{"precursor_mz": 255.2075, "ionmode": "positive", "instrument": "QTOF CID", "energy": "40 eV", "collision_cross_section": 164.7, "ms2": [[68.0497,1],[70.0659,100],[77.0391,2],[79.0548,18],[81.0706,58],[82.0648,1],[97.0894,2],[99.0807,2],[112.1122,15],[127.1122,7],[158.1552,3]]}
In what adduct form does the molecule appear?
[M+H]+
Monoisotopic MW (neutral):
254.1994
Which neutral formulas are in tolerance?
C14H26N2O2 (+3.1 ppm), C7H23FN8O (+9.2 ppm)
Give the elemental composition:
C14H26N2O2
Note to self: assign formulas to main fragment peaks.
127.1122 C8H15O+, 112.1122 C7H14N+, 81.0706 C6H9+, 79.0548 C6H7+, 70.0659 C4H8N+
Indicative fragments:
70.0659 = pyrrolinium (proline/pyrrolidine immonium)
In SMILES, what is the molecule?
CCOC1CC(N(C)C(=O)C2CCCN2)C1(C)C
